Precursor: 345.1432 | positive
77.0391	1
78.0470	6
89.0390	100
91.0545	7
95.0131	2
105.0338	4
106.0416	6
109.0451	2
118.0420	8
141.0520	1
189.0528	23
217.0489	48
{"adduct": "[M+H]+", "neutral_mass": "344.1348", "candidate_formulas": "C9H19F3N8OS (+1.3 ppm), C11H25N2O8P (+3.1 ppm), C16H19F3N2O3 (+3.3 ppm), C21H19F3O (-8.4 ppm); 71 CHNOPSFCl formulas within 10 ppm", "formula": "C16H19F3N2O3", "precursor_ion": "C16H20F3N2O3+", "diagnostic_ions": "105.0338 = benzoyl, 91.0545 = benzyl/tropylium", "smiles": "FC(F)(F)COCc1ccc(C(=O)N2CCCC(C(N)=O)C2)cc1", "instrument": "Bruker timsTOF Pro 2", "collision_energy": "60 eV", "ccs": "180.0"}
